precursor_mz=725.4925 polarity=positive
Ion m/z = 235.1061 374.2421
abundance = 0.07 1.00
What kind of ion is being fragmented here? [2M+Na]+. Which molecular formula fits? C19H33N3O3. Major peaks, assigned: 374.2421 C19H33N3NaO3+; 235.1061 C10H16N2NaO3+. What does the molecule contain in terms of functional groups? amide, methoxy, urea, piperidine, pyrrolidine. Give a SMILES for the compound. COCCC(=O)N1CCC(NC(=O)N2C(C)CC3CCCCC32)CC1. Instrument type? Bruker timsTOF Pro 2. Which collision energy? stepped 20/40/60 eV. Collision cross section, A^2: 269.9.
